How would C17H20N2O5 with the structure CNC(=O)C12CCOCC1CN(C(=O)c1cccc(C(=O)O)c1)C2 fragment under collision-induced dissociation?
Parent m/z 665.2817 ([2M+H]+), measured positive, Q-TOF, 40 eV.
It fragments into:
{(126.092 2.5) <C7H12NO+> / (149.024 4.0) <C8H5O3+> / (167.118 25.4) <C9H15N2O+> / (274.108 5.1) <C15H16NO4+> / (315.135 13.1) <C17H19N2O4+> / (333.145 100.0) <C17H21N2O5+>}
Collision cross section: 255.8
